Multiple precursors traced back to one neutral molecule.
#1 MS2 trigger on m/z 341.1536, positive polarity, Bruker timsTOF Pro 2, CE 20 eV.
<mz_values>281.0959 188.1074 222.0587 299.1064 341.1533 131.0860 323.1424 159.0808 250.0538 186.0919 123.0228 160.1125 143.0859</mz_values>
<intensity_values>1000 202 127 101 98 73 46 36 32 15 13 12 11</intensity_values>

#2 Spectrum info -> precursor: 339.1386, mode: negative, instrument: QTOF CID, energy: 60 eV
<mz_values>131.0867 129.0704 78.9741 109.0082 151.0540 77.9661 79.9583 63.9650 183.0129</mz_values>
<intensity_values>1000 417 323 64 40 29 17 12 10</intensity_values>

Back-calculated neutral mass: 340.1463 from 341.1536 as [M+H]+, 340.1459 from 339.1386 as [M-H]-.
{"formula": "C16H24N2O4S", "fragments": "from the [M-H]- precursor, 151.0540 C4H11N2O2S-; 131.0867 C10H11-; 129.0704 C10H9-; 78.9741 HNO2S-", "smiles": "Cc1ccc(C2CN(S(=O)(=O)N(C)C(C)C)CC2C(=O)O)cc1", "name": "rac-(3R,4S)-1-[methyl(propan-2-yl)sulfamoyl]-4-(4-methylphenyl)pyrrolidine-3-carboxylic acid"}
